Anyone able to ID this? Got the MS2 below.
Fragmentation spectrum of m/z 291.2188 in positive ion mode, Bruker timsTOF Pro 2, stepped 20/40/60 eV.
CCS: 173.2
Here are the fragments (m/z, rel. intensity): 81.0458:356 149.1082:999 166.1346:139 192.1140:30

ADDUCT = [M+H]+
PRECURSOR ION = C16H27N4O+
FORMULA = C16H26N4O
SMILES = C=CCC(CC)NC(=O)NCc1ccn(C2CCCC2)n1
NAME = 1-[(1-cyclopentyl-1H-pyrazol-3-yl)methyl]-3-(hex-5-en-3-yl)urea
